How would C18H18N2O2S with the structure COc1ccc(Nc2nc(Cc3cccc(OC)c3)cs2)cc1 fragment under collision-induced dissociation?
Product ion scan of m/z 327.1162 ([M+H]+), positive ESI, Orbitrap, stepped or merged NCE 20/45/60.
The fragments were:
Peak m/z	RA
91.054	0.09
121.065	0.44
161.083	0.02
176.040	0.06
191.027	0.05
204.035	0.19
206.051	0.04
219.059	0.26
327.116	1.00
